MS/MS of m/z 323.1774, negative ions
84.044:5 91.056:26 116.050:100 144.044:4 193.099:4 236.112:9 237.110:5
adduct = [M-H]-
candidate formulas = C11H26FN6O2P (+2.4 ppm), C20H24N2O2 (+2.8 ppm), C15H30FO4P (-5.9 ppm), C15H22F2N6 (-8.4 ppm), C10H28N8S2 (-9.7 ppm); 27 CHNOPSFCl formulas within 10 ppm
formula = C20H24N2O2
rdbe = 10
smiles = C(=O)(NC(c1cccc(C)c1)c1cccc(C)c1)N1CCC1CO
instrument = Bruker timsTOF Pro 2
collision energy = 40 eV
ccs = 188.2
